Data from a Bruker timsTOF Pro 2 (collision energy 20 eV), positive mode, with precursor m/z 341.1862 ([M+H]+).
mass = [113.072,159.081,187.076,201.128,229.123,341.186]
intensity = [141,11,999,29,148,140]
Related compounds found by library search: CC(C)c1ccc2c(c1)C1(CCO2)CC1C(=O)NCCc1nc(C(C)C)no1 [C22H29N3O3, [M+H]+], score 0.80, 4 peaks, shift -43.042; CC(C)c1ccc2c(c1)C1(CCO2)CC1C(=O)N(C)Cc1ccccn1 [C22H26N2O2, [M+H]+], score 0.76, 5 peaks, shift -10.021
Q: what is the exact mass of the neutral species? 340.1787
Candidate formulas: C20H24N2O3 (+0.7 ppm), C14H25N6O2P (+3.7 ppm), C19H29ClO3 (-4.7 ppm), C20H27ClF2 (+5.8 ppm), C18H23F3N2O (+7.9 ppm); 43 CHNOPSFCl formulas within 10 ppm
Chemical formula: C20H24N2O3
Precursor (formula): C20H25N2O3+
Interpreted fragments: 229.123 C15H17O2+; 187.076 C12H11O2+; 113.072 C5H9N2O+
Structure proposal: c12cc(C(C)C)ccc1OCCC21CC1C(=O)N(C)Cc1ccon1
